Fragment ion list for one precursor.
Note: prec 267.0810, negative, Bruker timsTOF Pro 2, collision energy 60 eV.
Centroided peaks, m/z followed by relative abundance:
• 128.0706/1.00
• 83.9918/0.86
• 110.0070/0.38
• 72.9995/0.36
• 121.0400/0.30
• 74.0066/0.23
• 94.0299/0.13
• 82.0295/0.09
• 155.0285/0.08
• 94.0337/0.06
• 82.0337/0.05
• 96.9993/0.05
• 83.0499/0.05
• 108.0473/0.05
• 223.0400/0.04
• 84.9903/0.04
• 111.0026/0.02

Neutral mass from [M-H]-: 267.0810 + 1.0073 = 268.0883 Da.
10 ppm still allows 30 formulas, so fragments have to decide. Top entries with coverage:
C12H16N2O3S +0.4 ppm, 99%
C7H17ClN6OS +3.6 ppm, 90%
C9H17FN2O4S -3.8 ppm, 90%
C12H16N2O3S explains the most fragment signal, so it is taken as the formula (+0.4 ppm, 6 rings plus double bonds).
Going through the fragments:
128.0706 C6H10NO2-, loss of C6H5NOS
110.0070 C5H4NS-, loss of C7H11NO3
94.0299 C5H4NO-, loss of C7H11NO2S
83.9918 C3H2NS-, loss of C9H13NO3
82.0295 C4H4NO-, loss of C8H11NO2S
Substructure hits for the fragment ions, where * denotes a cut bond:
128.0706 *N1CCCC(C(=O)O)C1
110.0070 *CCc1nccs1
83.9918 *c1nccs1
The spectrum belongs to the C12H16N2O3S compound OC(=O)C1CCCN(C(=O)CCc2nccs2)C1.
Stereoisomers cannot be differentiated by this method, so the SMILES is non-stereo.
